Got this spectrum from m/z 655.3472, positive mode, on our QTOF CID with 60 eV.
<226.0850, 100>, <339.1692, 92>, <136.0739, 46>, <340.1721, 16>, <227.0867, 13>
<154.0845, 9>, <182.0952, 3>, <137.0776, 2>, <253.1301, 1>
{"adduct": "[2M+Na]+", "neutral_mass": "316.1787", "formula": "C18H24N2O3", "fragments": "154.0845 C6H13NNaO2+, 136.0739 C6H11NNaO+", "smiles": "CCc1cccc2c(CC(=O)N(CC)CC(C)C(=O)O)c[nH]c12"}
